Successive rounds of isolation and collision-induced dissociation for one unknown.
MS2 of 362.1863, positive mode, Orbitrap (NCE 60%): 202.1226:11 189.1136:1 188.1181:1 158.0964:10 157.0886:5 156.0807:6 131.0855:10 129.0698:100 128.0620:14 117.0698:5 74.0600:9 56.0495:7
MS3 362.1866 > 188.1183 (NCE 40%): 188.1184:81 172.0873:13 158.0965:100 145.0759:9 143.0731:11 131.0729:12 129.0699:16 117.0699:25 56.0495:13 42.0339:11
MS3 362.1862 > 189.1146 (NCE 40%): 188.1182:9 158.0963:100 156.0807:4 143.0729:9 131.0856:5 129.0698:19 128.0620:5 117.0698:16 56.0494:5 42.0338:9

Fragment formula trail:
C22H24N3O2+ -(C11H10O2)-> C11H14N3+
C22H24N3O2+ -(C10H9N2O)-> C12H15NO+
Adduct	[M+H]+
Formula	C22H23N3O2
Smiles	Cc1ccccc1-c1noc(CN2CCOC3(CCc4ccccc43)C2)n1
